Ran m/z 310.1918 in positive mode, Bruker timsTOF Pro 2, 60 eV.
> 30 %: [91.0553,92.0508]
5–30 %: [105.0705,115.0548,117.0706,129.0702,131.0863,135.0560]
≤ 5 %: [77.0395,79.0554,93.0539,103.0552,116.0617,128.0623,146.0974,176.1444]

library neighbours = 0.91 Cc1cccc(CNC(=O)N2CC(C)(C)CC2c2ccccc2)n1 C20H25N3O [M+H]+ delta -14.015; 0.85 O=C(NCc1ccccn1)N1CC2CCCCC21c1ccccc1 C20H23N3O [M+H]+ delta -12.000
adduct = [M+H]+
formula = C19H23N3O
groups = urea; benzene ring; pyridine
smiles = c1cccc(C2CCCN(C(=O)NCc3ccccn3)CC2)c1
name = 4-phenyl-N-[(pyridin-2-yl)methyl]azepane-1-carboxamide
